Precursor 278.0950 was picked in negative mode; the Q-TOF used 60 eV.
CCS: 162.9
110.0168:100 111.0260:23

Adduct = [M-H]-
Formula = C13H14FN3O3
Groups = amide, phenol, methoxy, benzene ring, pyrazole, aryl fluoride
Smiles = c1ccc(F)c(C(=O)Nc2c(C)nn(C)c2OC)c1O
Name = 2-fluoro-6-hydroxy-N-(5-methoxy-1,3-dimethyl-1H-pyrazol-4-yl)benzamide
